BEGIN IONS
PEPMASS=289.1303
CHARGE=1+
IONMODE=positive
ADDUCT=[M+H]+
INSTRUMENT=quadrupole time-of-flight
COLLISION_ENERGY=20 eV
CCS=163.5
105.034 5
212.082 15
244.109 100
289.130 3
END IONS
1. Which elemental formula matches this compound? C14H16N4O3
2. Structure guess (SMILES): C1C(OC)CN(c2noc(-c3ccccc3)n2)C1C(N)=O
3. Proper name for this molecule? (2S,4S)-4-methoxy-1-(5-phenyl-1,2,4-oxadiazol-3-yl)pyrrolidine-2-carboxamide
